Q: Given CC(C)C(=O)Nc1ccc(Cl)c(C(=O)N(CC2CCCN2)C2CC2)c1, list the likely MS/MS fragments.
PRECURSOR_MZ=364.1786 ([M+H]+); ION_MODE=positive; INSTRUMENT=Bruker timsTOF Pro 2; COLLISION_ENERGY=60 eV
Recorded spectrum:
84.0813[20] / 90.0344[14] / 99.0001[24] / 126.0108[100] / 126.9943[9] / 132.0811[6] / 154.0057[66] / 154.9900[14] / 160.0761[5] / 168.0581[6] / 181.0294[11] / 196.0528[30] / 224.0476[80]
